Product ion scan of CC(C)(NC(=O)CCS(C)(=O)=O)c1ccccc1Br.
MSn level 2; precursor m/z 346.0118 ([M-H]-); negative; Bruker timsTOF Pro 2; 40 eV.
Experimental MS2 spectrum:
* <peak mz="78.919" i="100"/>
* <peak mz="78.986" i="20"/>
* <peak mz="63.960" i="5"/>
CCS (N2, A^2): 168.6
